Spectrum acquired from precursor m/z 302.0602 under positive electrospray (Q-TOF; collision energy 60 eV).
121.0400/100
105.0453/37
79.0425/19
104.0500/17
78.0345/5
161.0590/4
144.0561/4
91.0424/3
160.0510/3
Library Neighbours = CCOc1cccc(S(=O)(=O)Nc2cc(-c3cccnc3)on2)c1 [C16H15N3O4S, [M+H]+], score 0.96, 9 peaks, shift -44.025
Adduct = [M+H]+
Candidate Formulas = C11H12FN3O4S (-1.1 ppm), C14H11N3O3S (+2.7 ppm), C12H13FNO5P (+4.6 ppm), C10H15F3NO2PS (+5.3 ppm), C9H15ClF2N3O2P (-9.7 ppm); 52 CHNOPSFCl formulas within 10 ppm
Formula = C14H11N3O3S
Name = N-[5-(pyridin-3-yl)-1,2-oxazol-3-yl]benzenesulfonamide
Smiles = c1ncccc1-c1cc(NS(=O)(=O)c2ccccc2)no1
